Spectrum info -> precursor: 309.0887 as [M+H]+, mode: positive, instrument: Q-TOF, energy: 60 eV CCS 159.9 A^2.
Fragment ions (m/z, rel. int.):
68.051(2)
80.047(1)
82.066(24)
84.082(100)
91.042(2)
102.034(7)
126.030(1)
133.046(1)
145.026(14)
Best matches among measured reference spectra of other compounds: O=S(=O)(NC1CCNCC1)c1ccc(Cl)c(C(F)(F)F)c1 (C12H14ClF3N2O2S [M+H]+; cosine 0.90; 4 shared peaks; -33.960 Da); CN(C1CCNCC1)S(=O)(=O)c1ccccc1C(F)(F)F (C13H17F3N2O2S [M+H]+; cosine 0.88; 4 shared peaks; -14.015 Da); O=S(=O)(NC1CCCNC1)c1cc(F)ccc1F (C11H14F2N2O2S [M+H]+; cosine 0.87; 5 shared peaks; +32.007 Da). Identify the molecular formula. C12H15F3N2O2S. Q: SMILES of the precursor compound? O=S(=O)(NC1CCNCC1)c1ccccc1C(F)(F)F. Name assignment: N-(piperidin-4-yl)-2-(trifluoromethyl)benzene-1-sulfonamide.
